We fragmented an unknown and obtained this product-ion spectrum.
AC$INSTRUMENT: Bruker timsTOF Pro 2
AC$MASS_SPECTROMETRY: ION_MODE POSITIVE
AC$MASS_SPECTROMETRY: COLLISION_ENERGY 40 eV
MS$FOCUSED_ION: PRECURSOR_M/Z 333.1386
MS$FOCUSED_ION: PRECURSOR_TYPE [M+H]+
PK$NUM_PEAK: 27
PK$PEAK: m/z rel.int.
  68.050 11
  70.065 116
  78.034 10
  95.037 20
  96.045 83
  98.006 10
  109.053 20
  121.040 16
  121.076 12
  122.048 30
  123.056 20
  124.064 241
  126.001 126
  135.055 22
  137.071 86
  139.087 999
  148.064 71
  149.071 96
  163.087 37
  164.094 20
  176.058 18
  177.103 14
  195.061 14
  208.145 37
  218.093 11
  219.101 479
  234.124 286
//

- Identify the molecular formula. C16H20N4O2S
- Report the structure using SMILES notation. CN(C)c1ncccc1OC1CCN(C(=O)Nc2ccsc2)C1
